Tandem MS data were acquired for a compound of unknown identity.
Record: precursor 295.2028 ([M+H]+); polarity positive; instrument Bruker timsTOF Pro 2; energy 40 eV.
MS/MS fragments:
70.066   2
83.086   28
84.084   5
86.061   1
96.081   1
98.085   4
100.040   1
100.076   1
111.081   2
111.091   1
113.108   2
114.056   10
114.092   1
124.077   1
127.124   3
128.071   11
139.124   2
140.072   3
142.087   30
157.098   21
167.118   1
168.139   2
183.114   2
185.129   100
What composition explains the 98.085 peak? C5H10N2+. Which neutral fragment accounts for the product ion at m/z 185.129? C7H10O. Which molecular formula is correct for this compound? C16H26N2O3. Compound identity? 3-[4-(2-cyclopentylacetyl)-1,4-diazepan-1-yl]oxolan-2-one. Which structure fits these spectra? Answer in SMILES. C1(CC(=O)N2CCCN(C3CCOC3=O)CC2)CCCC1.
